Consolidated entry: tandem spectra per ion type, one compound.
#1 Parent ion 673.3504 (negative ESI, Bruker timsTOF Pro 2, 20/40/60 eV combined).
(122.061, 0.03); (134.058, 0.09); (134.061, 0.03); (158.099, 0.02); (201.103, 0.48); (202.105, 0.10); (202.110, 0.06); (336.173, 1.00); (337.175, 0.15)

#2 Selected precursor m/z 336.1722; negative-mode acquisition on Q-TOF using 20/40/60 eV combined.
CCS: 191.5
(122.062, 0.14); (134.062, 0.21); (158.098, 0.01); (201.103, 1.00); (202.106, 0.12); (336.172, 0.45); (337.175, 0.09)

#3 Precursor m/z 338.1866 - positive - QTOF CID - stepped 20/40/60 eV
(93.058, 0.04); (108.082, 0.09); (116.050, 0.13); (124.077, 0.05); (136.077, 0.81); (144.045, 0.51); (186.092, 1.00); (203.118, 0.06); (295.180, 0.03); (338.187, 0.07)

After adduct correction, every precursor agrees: 337.1788 from 673.3504 as [2M-H]-, 337.1795 from 336.1722 as [M-H]-, 337.1793 from 338.1866 as [M+H]+.
Formula: C20H23N3O2
Fragments: from the [2M-H]- precursor, 336.173 C20H22N3O2-; 201.103 C12H13N2O-; 122.061 C7H8NO-
Name: N-[(4,6-dimethyl-2-oxo-1,2-dihydropyridin-3-yl)methyl]-1-propyl-1H-indole-3-carboxamide
Smiles: CCCn1cc(C(=O)NCc2c(C)cc(C)[nH]c2=O)c2ccccc21
